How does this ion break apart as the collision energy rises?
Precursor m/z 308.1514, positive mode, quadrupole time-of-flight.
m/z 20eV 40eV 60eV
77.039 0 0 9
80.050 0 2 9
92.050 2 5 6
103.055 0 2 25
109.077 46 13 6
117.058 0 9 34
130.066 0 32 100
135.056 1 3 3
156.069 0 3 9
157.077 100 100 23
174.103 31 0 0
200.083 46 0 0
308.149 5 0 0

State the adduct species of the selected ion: [M+H]+
Identify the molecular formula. C17H17N5O
Write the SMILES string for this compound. O=C(NCc1cccnc1)NCc1ccccc1-n1cccn1
